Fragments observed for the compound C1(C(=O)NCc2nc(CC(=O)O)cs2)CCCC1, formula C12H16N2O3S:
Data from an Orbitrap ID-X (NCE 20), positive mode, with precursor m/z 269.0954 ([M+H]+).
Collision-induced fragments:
mass 69.0697; y 50; id C5H9+ / mass 97.0647; y 16; id C6H9O+ / mass 156.0112; y 34; id C6H6NO2S+ / mass 173.0377; y 100; id C6H9N2O2S+ / mass 223.0897; y 7; id C11H15N2OS+ / mass 269.0949; y 31; id C12H17N2O3S+
